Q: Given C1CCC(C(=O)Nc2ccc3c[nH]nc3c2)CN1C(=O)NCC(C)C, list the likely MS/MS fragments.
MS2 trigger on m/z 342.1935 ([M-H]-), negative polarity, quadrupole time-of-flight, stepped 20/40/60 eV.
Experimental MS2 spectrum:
# <5%
215.119 [C13H15N2O-]
# 5-30%
104.050
# >30%
243.126 [C13H15N4O-] / 132.056 [C7H6N3-]
CCS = 184.5
